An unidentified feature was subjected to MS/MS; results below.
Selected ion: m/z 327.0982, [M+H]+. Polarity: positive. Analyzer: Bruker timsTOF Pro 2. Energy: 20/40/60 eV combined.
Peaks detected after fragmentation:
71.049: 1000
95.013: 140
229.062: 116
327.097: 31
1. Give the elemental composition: C17H14N2O5
2. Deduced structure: O=C(Oc1cccc(-c2noc(C3CCCO3)n2)c1)c1ccoc1
3. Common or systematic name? 3-[5-(oxolan-2-yl)-1,2,4-oxadiazol-3-yl]phenyl furan-3-carboxylate
